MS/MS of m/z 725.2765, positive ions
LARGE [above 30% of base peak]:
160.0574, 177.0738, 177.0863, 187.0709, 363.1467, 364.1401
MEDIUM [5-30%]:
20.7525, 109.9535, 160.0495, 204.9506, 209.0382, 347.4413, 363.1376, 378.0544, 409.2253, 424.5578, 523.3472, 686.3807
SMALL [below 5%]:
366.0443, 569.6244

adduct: [2M+H]+
formula: C18H17F3N4O
instrument: Bruker timsTOF Pro 2
collision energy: stepped 20/40/60 eV
ccs: 234.6
